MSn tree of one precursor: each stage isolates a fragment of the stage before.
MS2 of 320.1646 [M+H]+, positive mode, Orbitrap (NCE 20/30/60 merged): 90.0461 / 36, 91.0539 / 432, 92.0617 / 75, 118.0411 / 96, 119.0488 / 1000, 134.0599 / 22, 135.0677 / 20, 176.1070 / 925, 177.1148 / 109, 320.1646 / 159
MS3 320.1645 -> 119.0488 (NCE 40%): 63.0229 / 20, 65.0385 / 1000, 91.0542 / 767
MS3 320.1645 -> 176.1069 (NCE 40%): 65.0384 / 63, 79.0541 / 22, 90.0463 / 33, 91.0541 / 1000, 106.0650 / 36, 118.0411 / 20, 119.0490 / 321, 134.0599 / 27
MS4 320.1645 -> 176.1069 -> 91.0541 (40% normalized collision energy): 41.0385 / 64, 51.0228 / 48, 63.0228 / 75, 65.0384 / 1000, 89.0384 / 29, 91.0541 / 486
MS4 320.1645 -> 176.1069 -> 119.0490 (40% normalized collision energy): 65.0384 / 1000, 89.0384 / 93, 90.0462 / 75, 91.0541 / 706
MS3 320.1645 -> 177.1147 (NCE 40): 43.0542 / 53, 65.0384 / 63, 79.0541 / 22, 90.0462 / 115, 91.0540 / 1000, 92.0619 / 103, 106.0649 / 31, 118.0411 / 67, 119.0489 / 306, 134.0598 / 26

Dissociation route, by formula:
C21H22NO2+ -(C13H15NO)-> C8H7O+
C21H22NO2+ -(C10H8O)-> C11H14NO+ -(C4H7NO)-> C7H7+
C21H22NO2+ -(C10H8O)-> C11H14NO+ -(C3H7N)-> C8H7O+
C21H22NO2+ -(C10H7O)-> C11H15NO+
What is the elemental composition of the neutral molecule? C21H21NO2. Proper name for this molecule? 3-[(2-naphthyloxy)methyl]-N-propylbenzamide. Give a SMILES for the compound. CCCNC(=O)c1cccc(COc2ccc3ccccc3c2)c1.
